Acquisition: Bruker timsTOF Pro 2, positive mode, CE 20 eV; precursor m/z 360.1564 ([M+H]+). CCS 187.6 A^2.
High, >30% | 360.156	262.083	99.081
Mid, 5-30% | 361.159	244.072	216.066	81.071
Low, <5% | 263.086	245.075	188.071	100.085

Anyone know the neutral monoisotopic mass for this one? 359.1481
Deduce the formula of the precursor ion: C18H22N3O5+
Fragment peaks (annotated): 262.083 C12H12N3O4+; 244.072 C12H10N3O3+; 99.081 C6H11O+; 81.071 C6H9+
Going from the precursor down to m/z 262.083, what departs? C6H10O
Based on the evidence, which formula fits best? C18H21N3O5
Double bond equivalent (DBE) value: 10
Groups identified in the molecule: ester, benzene ring
Predicted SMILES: Cc1c(C(=O)OCC2CCOCC2)nnn1-c1ccc2c(c1)OCCO2
